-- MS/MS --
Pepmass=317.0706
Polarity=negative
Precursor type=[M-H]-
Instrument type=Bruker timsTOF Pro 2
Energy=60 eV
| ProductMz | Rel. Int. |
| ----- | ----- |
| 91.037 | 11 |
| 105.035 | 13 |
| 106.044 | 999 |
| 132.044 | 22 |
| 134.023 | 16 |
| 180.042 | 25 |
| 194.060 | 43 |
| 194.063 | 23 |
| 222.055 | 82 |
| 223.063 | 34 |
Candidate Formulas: C16H15ClN2O3 (+2.4 ppm), C14H20ClO4P (-2.8 ppm), C11H24Cl2N2S2 (+6.5 ppm), C11H21ClF2N2S2 (-7.5 ppm); 76 CHNOPSFCl formulas within 10 ppm
Formula: C16H15ClN2O3
Fragments: 222.055 C14H8NO2-
Groups: amide, methoxy, benzene ring, aryl chloride
Smiles: COc1cc(C(=O)Nc2ccc(Cl)c(C(N)=O)c2)ccc1C
Name: N-(3-carbamoyl-4-chlorophenyl)-3-methoxy-4-methylbenzamide
